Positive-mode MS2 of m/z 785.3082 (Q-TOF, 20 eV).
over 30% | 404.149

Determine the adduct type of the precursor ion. [2M+Na]+. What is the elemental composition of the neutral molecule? C20H20FN5O2.
